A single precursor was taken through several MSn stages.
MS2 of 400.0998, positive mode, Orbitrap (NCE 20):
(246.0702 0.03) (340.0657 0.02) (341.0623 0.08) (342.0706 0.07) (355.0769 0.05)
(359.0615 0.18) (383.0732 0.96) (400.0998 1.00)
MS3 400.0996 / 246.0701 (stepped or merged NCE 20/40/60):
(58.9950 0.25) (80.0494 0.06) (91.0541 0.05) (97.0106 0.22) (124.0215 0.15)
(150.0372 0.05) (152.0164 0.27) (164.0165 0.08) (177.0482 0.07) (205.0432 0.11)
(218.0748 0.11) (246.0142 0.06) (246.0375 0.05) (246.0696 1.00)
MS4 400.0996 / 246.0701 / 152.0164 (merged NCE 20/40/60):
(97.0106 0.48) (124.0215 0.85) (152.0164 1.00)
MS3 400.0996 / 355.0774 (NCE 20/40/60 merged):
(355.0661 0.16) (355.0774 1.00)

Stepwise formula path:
C19H19ClN5OS+, minus C7H7ClN2 gives C12H12N3OS+
C19H19ClN5OS+, minus CH3NO gives C18H16ClN4S+
Q: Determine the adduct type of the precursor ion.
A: [M+H]+
Q: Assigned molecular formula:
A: C19H18ClN5OS
Q: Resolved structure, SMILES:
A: Cc1nnc2n1-c1sc(C)c(C)c1C(c1ccc(Cl)cc1)=NC2CC(N)=O
